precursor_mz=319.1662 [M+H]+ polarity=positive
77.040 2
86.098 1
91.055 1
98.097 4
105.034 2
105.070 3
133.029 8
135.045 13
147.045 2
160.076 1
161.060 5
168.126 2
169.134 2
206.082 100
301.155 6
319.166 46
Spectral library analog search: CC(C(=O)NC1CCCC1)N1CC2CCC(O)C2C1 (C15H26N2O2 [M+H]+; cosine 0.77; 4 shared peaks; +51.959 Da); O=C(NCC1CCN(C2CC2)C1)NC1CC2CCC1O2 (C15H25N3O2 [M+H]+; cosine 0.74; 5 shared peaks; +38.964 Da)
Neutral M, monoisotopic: 318.1580
Elemental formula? C17H22N2O4
Label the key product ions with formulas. 301.155 C17H21N2O3+, 206.082 C11H12NO3+, 161.060 C10H9O2+, 135.045 C8H7O2+, 133.029 C8H5O2+
Annotation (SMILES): O=C(O)c1cccc2c1OCCN(CC(=O)N1CCCCC1)C2
Instrument: Bruker timsTOF Pro 2
Energy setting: stepped 20/40/60 eV
Collision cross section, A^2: 177.2
